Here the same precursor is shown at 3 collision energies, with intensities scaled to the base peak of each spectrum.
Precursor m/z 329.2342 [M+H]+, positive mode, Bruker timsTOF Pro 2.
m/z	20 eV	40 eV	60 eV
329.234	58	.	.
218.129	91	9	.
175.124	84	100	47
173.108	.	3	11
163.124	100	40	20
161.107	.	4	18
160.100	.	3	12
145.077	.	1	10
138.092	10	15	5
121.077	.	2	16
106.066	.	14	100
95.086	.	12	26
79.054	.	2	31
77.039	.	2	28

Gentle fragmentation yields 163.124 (C10H15N2+) as the main ion, while stronger fragmentation makes 106.066 (C7H8N+) the main ion.
- Annotated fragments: 218.129 C12H16N3O+; 175.124 C11H15N2+; 173.108 C11H13N2+; 163.124 C10H15N2+; 161.107 C10H13N2+; 160.100 C10H12N2+; 138.092 C8H12NO+; 121.077 C7H9N2+
- Formula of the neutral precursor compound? C19H28N4O
- Putative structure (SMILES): Cc1ccc(CNC(=O)N2CC3CCCC3C2)c(N2CCCC2)n1
